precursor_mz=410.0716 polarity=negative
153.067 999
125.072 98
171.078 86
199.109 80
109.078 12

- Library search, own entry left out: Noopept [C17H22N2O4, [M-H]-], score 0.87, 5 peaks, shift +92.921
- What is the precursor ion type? [M-H]-
- Monoisotopic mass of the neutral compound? 411.0794
- Molecular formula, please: C17H22BrN3O4
- Compound: ethyl 2-{[(2S)-1-{[(3-bromophenyl)methyl]carbamoyl}pyrrolidin-2-yl]formamido}acetate
- Predicted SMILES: CCOC(=O)CNC(=O)C1CCCN1C(=O)NCc1cccc(Br)c1
- Instrument: Bruker timsTOF Pro 2
- CE: 40 eV
- CCS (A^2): 190.5
